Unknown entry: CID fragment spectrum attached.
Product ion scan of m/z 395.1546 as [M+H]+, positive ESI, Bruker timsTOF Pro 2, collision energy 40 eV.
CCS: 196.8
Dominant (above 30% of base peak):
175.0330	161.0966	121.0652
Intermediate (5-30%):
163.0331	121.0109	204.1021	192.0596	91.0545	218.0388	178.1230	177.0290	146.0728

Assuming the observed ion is [M+H]+, M is 395.1546 - 1.0073 = 394.1473 Da.
Got 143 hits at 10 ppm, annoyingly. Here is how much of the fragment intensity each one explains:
C18H23FN4O3S -0.4 ppm, 98%
C12H24FN8O2PS +2.2 ppm, 97%
C15H21F3N4O5 +2.3 ppm, 90%
C21H22N4O2S +2.5 ppm, 98%
Candidate C21H22N4O2S preferred (+2.5 ppm, RDBE 13); candidates such as C18H23FN4O3S achieve the same coverage only with more heteroatom kinds.
Consistent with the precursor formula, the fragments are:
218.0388 C10H8N3OS+, loss of C11H15NO
204.1021 C12H14NO2+, loss of C9H9N3S
192.0596 C9H10N3S+, loss of C12H13NO2
178.1230 C11H16NO+, loss of C10H7N3OS
175.0330 C9H7N2S+, loss of C12H16N2O2
163.0331 C8H7N2S+, loss of C13H16N2O2
161.0966 C11H13O+, loss of C10H10N4OS
121.0652 C8H9O+, loss of C13H14N4OS
91.0545 C7H7+, loss of C14H16N4O2S; benzyl/tropylium
Substructures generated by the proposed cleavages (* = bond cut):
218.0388 *C(=O)NCc1nnc(-c2ccccc2)s1
204.1021 *C(=O)N1CCCC1c1ccccc1OC
192.0596 *NCc1nnc(-c2ccccc2)s1
178.1230 *N1CCCC1c1ccccc1OC
Annotation: COc1ccccc1C1CCCN1C(=O)NCc1nnc(-c2ccccc2)s1, C21H22N4O2S
